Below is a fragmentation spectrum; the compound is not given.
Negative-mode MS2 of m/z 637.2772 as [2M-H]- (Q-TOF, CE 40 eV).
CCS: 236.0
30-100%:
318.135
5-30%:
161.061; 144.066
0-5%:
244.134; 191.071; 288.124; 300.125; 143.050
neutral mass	319.1420
precursor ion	C34H41N2O10-
fragments	318.135 C17H20NO5-; 161.061 C10H9O2-; 144.066 C6H10NO3-
formula	C17H21NO5
rdbe	8
groups	carboxylic acid; amide; benzene ring; morpholine
smiles	O1CCc2ccccc2C1CC(=O)N1CCOC(CC(=O)O)C1
